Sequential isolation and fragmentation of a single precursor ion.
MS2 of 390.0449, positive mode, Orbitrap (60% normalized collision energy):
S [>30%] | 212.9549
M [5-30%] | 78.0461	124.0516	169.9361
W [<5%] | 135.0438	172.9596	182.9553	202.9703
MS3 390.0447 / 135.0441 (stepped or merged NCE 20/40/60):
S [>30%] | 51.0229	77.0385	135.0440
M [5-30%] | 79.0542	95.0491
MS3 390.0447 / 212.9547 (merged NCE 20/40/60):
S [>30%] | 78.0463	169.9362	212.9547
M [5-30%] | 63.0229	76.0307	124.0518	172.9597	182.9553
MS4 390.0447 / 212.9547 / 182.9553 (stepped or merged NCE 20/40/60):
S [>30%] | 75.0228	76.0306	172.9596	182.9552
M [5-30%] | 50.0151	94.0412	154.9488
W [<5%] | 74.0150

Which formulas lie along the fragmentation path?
C17H17BrN3O3+, minus C9H10BrN3O gives C8H7O2+
C17H17BrN3O3+, minus C9H11N3O gives C8H6BrO2+
What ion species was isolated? [M+H]+. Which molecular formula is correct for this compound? C17H16BrN3O3. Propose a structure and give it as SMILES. O=C(NCC(c1ccco1)n1cccn1)c1cc(OC)ccc1Br.
